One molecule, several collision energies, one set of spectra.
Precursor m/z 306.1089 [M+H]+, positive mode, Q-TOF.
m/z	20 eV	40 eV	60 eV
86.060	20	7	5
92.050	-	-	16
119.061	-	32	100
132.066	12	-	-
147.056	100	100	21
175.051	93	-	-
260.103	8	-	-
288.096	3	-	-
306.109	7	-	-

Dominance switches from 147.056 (C8H7N2O+) to 119.061 (C7H7N2+) across the collision energy range.
Question: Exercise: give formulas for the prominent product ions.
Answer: 175.051 C9H7N2O2+, 147.056 C8H7N2O+, 132.066 C5H10NO3+, 119.061 C7H7N2+, 86.060 C4H8NO+
Question: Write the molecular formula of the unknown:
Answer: C14H15N3O5
Question: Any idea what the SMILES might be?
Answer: O=C(O)C1COCCN1C(=O)Cn1c(=O)[nH]c2ccccc21
